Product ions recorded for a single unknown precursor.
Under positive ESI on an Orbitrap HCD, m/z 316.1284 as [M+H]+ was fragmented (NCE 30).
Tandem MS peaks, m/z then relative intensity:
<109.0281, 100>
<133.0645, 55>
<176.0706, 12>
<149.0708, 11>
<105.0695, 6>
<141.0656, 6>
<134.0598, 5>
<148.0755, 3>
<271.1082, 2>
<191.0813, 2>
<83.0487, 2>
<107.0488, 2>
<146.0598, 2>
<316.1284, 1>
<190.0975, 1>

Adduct [M+H]+ -> M = 316.1284 - 1.0073 = 315.1211 Da
5 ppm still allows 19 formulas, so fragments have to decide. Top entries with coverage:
C11H18ClN7O2 +0.2 ppm, 99%
C16H17N3O4 -2.5 ppm, 100%
C9H17N9O2S -4.7 ppm, 100%
Tie-break: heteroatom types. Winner C16H17N3O4 (-2.5 ppm, RDBE 10); runner-up C9H17N9O2S needs more element kinds.
Formulas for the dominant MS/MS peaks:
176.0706 C10H10NO2+, loss of C6H8N2O2
149.0708 C8H9N2O+, loss of C8H9NO3
134.0598 C8H8NO+, loss of C8H10N2O3
133.0645 C9H9O+, loss of C7H9N3O3
109.0281 C6H5O2+, loss of C10H13N3O2
Substructures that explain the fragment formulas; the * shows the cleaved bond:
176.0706 *N=C(C)c1ccccc1OCC(*)=O
149.0708 *NN=C(C)c1ccccc1O*
134.0598 *N=C(C)c1ccccc1O*
109.0281 *C(=O)c1ccoc1C
ID: CC(=NNC(=O)c1ccoc1C)c1ccccc1OCC(N)=O  FORMULA: C16H17N3O4
